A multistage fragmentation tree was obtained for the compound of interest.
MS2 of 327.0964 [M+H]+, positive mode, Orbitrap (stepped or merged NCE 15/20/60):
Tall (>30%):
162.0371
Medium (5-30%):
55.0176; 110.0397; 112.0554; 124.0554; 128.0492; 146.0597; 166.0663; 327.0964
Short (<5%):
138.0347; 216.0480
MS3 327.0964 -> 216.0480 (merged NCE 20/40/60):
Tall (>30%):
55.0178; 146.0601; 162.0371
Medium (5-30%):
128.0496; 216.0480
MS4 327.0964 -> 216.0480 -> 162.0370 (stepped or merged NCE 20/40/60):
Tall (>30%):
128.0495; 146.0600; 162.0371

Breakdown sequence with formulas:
C18H16FN2OS+ -(C6H6FN)-> C12H10NOS+ -(C3H2O)-> C9H8NS+
- Top-ranked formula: C18H15FN2OS
- Structure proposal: O=C(CCSc1ccc2ccccc2n1)Nc1ccc(F)cc1
- Structure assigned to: N-(4-fluorophenyl)-3-(2-quinolinylsulfanyl)propanamide
